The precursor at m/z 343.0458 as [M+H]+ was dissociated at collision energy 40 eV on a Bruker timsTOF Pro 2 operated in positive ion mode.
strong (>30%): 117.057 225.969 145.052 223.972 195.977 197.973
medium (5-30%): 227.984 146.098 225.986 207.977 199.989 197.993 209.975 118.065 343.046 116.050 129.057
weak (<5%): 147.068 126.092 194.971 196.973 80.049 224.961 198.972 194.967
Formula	C14H16BrFN2O2
Fragments	147.068 C9H9NO+; 145.052 C9H7NO+; 129.057 C9H7N+; 118.065 C8H8N+; 117.057 C8H7N+; 116.050 C8H6N+
Smiles	O=C(c1cc(Br)cnc1C1CC1)N1CCC(F)(CO)C1
